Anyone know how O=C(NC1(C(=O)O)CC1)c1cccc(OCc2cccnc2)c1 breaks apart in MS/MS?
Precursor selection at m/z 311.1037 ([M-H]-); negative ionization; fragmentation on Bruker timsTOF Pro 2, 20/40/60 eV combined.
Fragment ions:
over 30%: 311.1040 174.0561. 5 to 30%: 267.1141 188.0719 184.0768 160.0772 146.0246 92.0261.
Ion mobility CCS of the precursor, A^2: 174.4
